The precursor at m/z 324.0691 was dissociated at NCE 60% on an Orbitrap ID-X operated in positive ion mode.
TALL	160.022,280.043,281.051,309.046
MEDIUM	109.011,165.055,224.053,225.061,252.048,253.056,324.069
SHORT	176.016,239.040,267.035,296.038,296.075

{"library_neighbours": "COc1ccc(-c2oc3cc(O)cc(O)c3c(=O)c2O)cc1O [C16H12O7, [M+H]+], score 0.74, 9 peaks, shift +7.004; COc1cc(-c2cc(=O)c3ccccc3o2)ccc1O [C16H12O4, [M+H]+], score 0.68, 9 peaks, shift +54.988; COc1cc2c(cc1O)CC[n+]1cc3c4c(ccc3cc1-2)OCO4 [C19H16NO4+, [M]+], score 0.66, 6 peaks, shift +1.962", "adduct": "[M+H]+", "formula": "C18H13NO3S", "fragments": "309.046 C17H11NO3S+; 281.051 C16H11NO2S+; 280.043 C16H10NO2S+", "neutral_losses": "CH3 (a methyl radical) to 309.046", "smiles": "CCc1cc2c(=O)c(-c3nc4ccccc4s3)coc2cc1O"}
